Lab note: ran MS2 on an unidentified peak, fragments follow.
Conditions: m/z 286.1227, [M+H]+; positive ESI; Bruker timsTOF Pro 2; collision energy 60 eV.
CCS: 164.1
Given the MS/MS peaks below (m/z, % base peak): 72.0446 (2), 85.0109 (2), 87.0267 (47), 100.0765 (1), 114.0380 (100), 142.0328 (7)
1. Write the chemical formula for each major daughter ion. 142.0328 C6H8NOS+, 114.0380 C5H8NS+
2. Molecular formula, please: C12H19N3O3S
3. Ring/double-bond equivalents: 5
4. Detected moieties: amide, thiazole
5. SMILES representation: O=C(CCNC(=O)Cn1c(C)c(C)sc1=O)N(C)C
